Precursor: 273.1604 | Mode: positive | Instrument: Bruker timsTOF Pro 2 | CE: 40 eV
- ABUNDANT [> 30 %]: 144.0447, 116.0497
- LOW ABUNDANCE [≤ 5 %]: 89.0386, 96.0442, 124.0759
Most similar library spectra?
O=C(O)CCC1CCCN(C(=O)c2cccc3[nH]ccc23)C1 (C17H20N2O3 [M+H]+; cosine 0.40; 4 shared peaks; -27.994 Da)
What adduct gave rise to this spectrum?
[M+H]+
Which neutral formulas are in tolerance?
C9H20N8S (-0.1 ppm), C8H22ClFN6O (+1.3 ppm), C16H20N2O2 (+2.4 ppm); 13 CHNOPSFCl formulas within 10 ppm
Empirical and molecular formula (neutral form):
C16H20N2O2
Assign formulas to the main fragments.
144.0447 C9H6NO+; 116.0497 C8H6N+
Anyone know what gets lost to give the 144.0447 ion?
C7H15NO
Molecular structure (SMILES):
c1cc2[nH]ccc2cc1C(=O)N1CCCC(C)(OC)C1
Proper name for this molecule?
5-(3-methoxy-3-methylpiperidine-1-carbonyl)-1H-indole
